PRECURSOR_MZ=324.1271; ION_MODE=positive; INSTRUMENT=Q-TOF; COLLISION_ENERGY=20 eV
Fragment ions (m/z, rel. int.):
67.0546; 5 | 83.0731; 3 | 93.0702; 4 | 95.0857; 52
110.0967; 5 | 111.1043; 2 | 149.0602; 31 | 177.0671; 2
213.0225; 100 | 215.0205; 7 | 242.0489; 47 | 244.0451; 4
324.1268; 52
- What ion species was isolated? [M+H-H2O]+
- Formula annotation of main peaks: 242.0489 C10H12NO4S+; 213.0225 C9H9O4S+; 149.0602 C9H9O2+; 110.0967 C7H12N+; 95.0857 C7H11+
- How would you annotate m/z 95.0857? C7H11+
- What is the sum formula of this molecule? C16H23NO5S
- double_bond_equivalents: 6
- Identify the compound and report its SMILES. c1(C)c(S(=O)(=O)NCCCC2(O)CCC2)ccc(C)c1C(=O)O
